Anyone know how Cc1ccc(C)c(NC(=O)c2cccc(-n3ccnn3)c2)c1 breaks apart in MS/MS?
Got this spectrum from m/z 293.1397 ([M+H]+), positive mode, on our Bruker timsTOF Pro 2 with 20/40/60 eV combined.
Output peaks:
75.023  13, 76.031  9, 77.039  6, 89.039  16, 105.070  7, 116.050  37, 129.070  4, 144.047  42, 172.051  5, 180.082  5, 184.076  10, 209.083  5, 265.134  10, 293.140  100
CCS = 182.5
